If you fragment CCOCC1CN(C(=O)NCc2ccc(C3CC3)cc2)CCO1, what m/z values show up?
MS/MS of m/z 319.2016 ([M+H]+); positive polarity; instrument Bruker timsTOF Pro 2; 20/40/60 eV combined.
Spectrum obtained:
mz          norm. int.  label
74.0605     9           C3H8NO+
91.0546     26          C7H7+
100.0760    17          C5H10NO+
115.0546    9           C9H7+
116.0627    16          C9H8+
129.0700    6           C10H9+
131.0859    100         C10H11+
146.1179    82          C7H16NO2+
172.0969    4           C8H14NO3+
273.1610    4           C16H21N2O2+
319.2019    5           C18H27N2O3+
CCS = 180.5
